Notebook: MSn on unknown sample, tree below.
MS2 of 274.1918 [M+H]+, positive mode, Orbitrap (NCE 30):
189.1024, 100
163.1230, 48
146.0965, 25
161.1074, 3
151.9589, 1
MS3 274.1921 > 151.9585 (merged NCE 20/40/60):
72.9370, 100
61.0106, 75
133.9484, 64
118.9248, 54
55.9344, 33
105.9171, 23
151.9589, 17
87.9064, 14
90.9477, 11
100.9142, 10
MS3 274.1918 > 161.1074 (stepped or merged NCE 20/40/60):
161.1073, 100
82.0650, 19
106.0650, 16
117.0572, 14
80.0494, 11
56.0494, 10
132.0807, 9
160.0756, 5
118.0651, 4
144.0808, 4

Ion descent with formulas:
C16H24N3O+ -(C6H11NO)-> C10H13N2+
1. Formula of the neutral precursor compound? C16H23N3O
2. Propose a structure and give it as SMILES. O=C(NC1CCCC1)N1CCC(c2ccccn2)CC1
